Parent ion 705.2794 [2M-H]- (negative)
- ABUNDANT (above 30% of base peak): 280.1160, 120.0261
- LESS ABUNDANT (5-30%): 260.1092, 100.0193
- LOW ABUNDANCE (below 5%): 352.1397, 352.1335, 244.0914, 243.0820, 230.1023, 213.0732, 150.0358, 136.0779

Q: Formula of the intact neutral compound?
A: C18H21F2NO4
Q: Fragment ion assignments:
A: 280.1160 C15H16F2NO2-; 260.1092 C15H15FNO2-; 120.0261 C7H3FN-
Q: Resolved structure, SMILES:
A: C1COCCC12CC2C(=O)N(CCC(=O)O)Cc1cccc(F)c1F
Q: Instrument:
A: Bruker timsTOF Pro 2
Q: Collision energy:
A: 60 eV
Q: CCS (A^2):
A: 257.4
